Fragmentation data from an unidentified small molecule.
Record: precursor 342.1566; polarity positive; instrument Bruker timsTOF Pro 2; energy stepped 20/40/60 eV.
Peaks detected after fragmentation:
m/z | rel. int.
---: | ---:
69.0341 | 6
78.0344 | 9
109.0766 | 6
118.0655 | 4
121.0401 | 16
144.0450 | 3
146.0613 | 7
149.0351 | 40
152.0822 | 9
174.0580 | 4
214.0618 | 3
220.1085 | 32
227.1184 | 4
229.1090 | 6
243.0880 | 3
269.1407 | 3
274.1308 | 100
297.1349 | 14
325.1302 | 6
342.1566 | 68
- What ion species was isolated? [M+H]+
- Which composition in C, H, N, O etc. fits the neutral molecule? C17H19N5O3
- Resolved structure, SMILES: NC(=O)c1ccc(C(=O)N2CCCC(c3noc(C4CC4)n3)C2)cn1
